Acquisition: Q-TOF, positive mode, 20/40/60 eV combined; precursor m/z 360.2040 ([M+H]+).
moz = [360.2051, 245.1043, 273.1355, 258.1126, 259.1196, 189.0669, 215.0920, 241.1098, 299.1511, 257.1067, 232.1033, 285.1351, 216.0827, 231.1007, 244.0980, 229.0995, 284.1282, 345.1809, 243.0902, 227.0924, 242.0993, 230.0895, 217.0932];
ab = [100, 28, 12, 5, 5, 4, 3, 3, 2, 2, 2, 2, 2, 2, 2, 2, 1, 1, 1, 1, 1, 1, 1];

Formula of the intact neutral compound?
C18H25N5O3
Functional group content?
alcohol, methoxy, tertiary amine, aniline nitrogen, benzene ring, piperazine, pyrimidine
Structure, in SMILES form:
c1c(Nc2ccc(OC)cc2OC)ncnc1N1CCN(CCO)CC1
